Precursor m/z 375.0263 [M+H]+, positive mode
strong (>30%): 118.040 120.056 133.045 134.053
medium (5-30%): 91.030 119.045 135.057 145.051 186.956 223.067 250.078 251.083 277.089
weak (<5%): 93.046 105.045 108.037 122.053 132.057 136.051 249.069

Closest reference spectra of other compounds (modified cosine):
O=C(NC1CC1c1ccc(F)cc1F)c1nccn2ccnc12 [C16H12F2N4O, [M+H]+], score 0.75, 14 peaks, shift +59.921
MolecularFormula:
C16H12BrFN4O
Peak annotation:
134.053 C9H7F+; 133.045 C9H6F+; 118.040 C6H4N3+
Structural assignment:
Brc1ccc(C2CC2NC(=O)c2nccn3ccnc23)cc1F
MS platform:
Bruker timsTOF Pro 2
Energy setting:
60 eV
CCS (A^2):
186.2
